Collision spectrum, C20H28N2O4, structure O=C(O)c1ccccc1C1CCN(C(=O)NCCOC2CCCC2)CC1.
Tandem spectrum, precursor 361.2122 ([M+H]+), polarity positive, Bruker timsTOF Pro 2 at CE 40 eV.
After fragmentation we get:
275.140;999[C15H19N2O3+]  232.098;133[C13H14NO3+]  214.087;138[C13H12NO2+]
171.081;621[C12H11O+]  159.081;141[C11H11O+]  145.102;295[C11H13+]
143.086;576[C11H11+]  117.070;186[C9H9+]
CCS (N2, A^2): 193.4
